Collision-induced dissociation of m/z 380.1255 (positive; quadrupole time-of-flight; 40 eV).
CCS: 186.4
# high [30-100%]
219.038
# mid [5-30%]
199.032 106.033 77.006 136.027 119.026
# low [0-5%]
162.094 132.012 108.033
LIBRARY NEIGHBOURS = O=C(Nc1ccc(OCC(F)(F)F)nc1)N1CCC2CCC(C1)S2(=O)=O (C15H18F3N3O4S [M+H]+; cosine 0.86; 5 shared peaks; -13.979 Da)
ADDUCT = [M+H]+
CANDIDATE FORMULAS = C18H22NO6P (-0.7 ppm), C15H20F3N3O3S (+1.3 ppm), C18H14FN7O2 (-2.8 ppm), C10H27Cl2N7S2 (+9.4 ppm); 125 CHNOPSFCl formulas within 10 ppm
FORMULA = C15H20F3N3O3S
FRAGMENTS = 219.038 C8H6F3N2O2+; 199.032 C8H5F2N2O2+; 136.027 C6H4N2O2+; 106.033 C3H8NOS+; 77.006 C2H5OS+
RDBE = 6
SMILES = CC1(C)CCN(C(=O)Nc2ccc(OCC(F)(F)F)nc2)CCS1=O
